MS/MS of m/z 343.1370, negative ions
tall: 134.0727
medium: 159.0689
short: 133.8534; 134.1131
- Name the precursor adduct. [M-H]-
- Assigned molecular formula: C18H18F2N4O
- Product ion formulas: 134.0727 C7H8N3-
- The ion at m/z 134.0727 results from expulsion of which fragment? C11H9F2NO
- Can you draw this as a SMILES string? O=C(Nc1ccc(C2CC2)nn1)NC1(c2c(F)cccc2F)CCC1
- MS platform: Bruker timsTOF Pro 2
- CE: 40 eV
- Collision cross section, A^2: 199.0
